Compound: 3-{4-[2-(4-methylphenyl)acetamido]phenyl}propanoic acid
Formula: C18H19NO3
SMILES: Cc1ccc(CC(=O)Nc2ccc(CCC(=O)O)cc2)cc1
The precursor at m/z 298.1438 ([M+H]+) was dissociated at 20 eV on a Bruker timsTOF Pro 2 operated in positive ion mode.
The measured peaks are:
- 105.0702 (5%) (C8H9+)
- 106.0657 (34%) (C7H8N+)
- 148.0758 (2%) (C9H10NO+)
- 238.1233 (100%) (C16H16NO+)
- 252.1393 (4%) (C17H18NO+)
- 280.1337 (19%) (C18H18NO2+)
- 298.1443 (38%) (C18H20NO3+)
Collision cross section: 176.7
